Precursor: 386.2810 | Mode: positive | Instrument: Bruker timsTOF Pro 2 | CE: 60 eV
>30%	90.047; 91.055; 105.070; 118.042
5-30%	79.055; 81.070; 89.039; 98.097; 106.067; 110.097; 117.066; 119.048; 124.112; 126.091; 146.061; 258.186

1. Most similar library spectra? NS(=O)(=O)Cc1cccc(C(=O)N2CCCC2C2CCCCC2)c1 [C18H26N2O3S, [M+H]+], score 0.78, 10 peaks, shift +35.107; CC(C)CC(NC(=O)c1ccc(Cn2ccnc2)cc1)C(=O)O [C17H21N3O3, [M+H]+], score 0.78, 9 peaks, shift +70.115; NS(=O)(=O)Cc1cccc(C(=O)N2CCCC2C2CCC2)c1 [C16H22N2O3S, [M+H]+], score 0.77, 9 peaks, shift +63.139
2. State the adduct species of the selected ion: [M+H]+
3. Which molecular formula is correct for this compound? C23H35N3O2
4. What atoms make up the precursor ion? C23H36N3O2+
5. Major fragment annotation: 105.070 C8H9+, 91.055 C7H7+, 90.047 C7H6+
6. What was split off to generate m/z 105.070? C15H27N3O2
7. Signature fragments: 91.055 = benzyl/tropylium
8. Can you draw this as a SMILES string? CN1CCN(Cc2ccc(C(=O)N3CC(C)(C)OC4(CCCC4)C3)cc2)CC1
